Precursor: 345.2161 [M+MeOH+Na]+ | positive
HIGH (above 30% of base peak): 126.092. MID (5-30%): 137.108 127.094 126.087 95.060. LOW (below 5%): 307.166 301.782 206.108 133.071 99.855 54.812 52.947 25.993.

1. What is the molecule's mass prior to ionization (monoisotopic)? 290.1994
2. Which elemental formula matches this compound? C17H26N2O2
3. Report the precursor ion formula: C18H30N2NaO3+
4. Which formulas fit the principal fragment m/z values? 137.108 C8H13N2+, 126.092 C7H12NO+, 95.060 C5H7N2+
5. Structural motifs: amide; piperidine
6. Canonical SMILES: O=C(NC1CC1)C1CCCN(C(=O)C=C2CCCCC2)C1
7. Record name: 1-(2-cyclohexylideneacetyl)-N-cyclopropylpiperidine-3-carboxamide
8. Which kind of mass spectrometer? Bruker timsTOF Pro 2
9. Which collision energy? 40 eV
10. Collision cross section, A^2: 162.4
